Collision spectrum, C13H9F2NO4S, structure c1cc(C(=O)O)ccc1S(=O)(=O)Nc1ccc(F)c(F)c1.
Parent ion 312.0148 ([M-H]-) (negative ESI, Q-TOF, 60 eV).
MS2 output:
<204.063, 8> <202.048, 67> <184.056, 4> <182.042, 9> <164.050, 27> <128.032, 100>[C6H4F2N-] <127.024, 10> <126.016, 3>[C6H2F2N-] <108.027, 5> <107.019, 22> <93.035, 42>[C6H5O-] <92.052, 16> <87.012, 76>
CCS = 163.0
